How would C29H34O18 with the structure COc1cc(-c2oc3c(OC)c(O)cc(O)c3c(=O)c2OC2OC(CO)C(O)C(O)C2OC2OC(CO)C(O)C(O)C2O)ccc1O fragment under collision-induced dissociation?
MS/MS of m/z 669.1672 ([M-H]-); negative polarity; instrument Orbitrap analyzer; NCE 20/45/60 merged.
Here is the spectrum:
165.990:6 258.016:8[C13H6O6-] 270.016:4 286.011:31[C14H6O7-] 287.019:7[C14H7O7-] 301.035:33[C15H9O7-] 314.006:11 329.030:100[C16H9O8-] 330.038:19[C16H10O8-] 344.053:43[C17H12O8-] 345.062:5[C17H13O8-] 669.171:6
